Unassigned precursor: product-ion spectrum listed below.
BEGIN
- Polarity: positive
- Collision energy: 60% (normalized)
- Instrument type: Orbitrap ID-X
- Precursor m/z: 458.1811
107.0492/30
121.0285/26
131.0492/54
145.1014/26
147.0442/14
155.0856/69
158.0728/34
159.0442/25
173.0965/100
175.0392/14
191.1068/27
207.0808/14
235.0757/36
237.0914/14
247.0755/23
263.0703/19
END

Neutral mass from [M+NH4]+: 458.1811 - 18.0338 = 440.1473 Da.
How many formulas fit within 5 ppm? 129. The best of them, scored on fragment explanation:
C20H29ClN4OS2 +0.3 ppm, 90%
C19H21N8O3P -0.3 ppm, 100%
C24H24O8 +0.4 ppm, 100%
C20H21ClN8O2 -0.7 ppm, 100%
C18H17FN10O3 +0.8 ppm, 100%
Fragment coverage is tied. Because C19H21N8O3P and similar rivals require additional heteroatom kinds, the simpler C24H24O8 is chosen (+0.4 ppm; RDBE 13).
Product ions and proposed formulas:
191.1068 C12H15O2+, loss of C12H13NO6
173.0965 C12H13O+, loss of C12H15NO7
158.0728 C11H10O+, loss of C13H18NO7
155.0856 C12H11+, loss of C12H17NO8
145.1014 C11H13+, loss of C13H15NO8
131.0492 C9H7O+, loss of C15H21NO7
107.0492 C7H7O+, loss of C17H21NO7; hydroxybenzyl
Fragment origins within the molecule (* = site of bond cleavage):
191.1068 *Cc1ccc(O)c(CC2OC2(C)C)c1
173.0965 *Cc1ccc(*)c(CC2OC2(C)C)c1
158.0728 *c1ccc(*)c(CC2OC2(C)C)c1
Which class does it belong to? Fatty Acyls / Fatty acid esters
Pretty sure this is Butyrolactone III, C24H24O8, SMILES COC(=O)C1(Cc2ccc(O)c(CC3OC3(C)C)c2)OC(=O)C(O)=C1c1ccc(O)cc1.
